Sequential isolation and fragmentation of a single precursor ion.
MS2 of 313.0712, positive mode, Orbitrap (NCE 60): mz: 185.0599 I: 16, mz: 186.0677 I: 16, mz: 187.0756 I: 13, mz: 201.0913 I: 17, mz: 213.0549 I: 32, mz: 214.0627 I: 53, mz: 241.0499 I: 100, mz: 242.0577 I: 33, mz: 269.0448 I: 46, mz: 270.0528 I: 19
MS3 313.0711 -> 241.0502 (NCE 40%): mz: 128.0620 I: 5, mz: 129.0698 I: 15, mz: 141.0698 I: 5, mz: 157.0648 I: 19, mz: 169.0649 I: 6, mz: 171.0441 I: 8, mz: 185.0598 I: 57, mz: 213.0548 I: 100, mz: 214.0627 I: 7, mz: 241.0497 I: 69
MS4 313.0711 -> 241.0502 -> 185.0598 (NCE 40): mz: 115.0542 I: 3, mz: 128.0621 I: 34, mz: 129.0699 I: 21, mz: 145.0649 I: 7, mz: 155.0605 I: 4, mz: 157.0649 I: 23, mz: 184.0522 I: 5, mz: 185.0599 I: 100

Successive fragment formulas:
C17H13O6+ -(C3H4O2)-> C14H9O4+ -(C2O2)-> C12H9O2+
- Ionized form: [M+H]+
- Neutral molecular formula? C17H12O6
- Please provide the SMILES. C1=CC2c3c(cc(OC)c4c5c(c(=O)oc34)C(=O)CC5)OC2O1
- Record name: AFLATOXIN B1
- Known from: Homo sapiens
